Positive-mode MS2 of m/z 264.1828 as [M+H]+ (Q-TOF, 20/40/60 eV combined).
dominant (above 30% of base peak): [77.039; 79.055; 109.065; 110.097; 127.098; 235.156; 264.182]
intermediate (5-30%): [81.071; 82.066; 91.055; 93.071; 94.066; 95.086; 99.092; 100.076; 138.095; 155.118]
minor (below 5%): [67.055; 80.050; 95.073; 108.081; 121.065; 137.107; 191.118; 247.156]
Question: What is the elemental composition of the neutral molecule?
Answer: C13H21N5O
Question: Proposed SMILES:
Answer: C1CCC2(C1)CNC2C(=O)NCc1cn(CC)nn1
